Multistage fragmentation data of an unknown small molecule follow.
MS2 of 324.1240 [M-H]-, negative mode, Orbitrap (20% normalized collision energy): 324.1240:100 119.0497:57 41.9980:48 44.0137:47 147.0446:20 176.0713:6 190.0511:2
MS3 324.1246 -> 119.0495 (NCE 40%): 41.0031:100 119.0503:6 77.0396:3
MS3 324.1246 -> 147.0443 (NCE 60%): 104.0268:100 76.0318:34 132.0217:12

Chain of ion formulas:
C19H18NO4- -(C11H11NO3)-> C8H7O-
C19H18NO4- -(C10H11NO2)-> C9H7O2-
Question: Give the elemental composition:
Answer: C19H19NO4
Question: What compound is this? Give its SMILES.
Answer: COc1cccc2cc(C(=O)NCCC(O)c3ccccc3)oc12
